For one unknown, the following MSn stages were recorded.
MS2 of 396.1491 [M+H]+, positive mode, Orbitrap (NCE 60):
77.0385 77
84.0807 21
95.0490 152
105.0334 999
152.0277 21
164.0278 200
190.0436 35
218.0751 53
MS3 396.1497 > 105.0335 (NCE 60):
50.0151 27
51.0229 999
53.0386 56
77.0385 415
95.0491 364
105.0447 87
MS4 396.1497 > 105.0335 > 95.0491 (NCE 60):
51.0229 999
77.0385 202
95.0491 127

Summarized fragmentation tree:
C20H22N5O2S+ -(C13H17N5OS)-> C7H5O+
Predicted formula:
C20H21N5O2S
Best-matching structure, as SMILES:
O=C(CNC(=O)c1ccccc1)NC1CCN(c2nc3cccnc3s2)CC1
